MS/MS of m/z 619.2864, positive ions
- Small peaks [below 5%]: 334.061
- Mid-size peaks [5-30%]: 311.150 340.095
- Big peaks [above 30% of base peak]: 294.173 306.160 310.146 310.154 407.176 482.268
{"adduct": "[2M+H]+", "neutral_mass": "309.1399", "formula": "C16H23NO3S", "instrument": "Bruker timsTOF Pro 2", "collision_energy": "40 eV", "ccs": "243.6"}
